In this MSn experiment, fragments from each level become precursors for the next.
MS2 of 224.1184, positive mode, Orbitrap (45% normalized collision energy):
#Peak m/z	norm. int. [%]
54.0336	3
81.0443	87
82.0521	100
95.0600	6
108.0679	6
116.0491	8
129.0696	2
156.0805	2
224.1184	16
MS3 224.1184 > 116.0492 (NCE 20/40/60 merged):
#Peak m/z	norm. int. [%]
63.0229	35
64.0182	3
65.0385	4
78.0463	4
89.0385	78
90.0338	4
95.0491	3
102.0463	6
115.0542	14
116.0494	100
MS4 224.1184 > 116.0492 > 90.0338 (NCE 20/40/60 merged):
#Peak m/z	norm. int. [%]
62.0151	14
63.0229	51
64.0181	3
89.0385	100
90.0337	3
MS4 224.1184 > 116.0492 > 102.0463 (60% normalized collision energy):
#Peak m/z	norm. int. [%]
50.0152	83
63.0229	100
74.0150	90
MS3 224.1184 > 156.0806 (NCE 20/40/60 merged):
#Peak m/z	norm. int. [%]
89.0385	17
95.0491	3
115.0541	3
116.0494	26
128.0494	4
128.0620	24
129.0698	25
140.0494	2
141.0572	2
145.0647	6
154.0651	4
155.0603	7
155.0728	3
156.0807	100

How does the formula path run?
C14H14N3+ -(C6H8N2)-> C8H6N+ -(C2H2)-> C6H4N+
C14H14N3+ -(C6H8N2)-> C8H6N+ -(N)-> C8H6+
C14H14N3+ -(C3H4N2)-> C11H10N+
Which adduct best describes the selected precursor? [M+H]+. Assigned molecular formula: C14H13N3. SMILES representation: c1(C2CCCc3cncn32)ccc(C#N)cc1. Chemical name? Fadrozole.
